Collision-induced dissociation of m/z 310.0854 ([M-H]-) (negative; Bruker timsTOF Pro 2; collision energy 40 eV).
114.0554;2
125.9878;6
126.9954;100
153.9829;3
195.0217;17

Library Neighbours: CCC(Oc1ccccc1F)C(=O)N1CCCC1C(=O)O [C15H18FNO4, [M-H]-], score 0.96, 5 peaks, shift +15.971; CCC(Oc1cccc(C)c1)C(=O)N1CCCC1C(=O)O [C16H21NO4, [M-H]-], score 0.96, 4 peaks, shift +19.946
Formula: C15H18ClNO4
Smiles: CCC(Oc1ccccc1Cl)C(=O)N1CCCC1C(=O)O
